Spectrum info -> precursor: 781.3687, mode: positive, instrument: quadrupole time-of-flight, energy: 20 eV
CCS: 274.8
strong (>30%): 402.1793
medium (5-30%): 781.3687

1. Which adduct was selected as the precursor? [2M+Na]+
2. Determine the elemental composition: C22H25N3O3
3. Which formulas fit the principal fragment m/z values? 402.1793 C22H25N3NaO3+
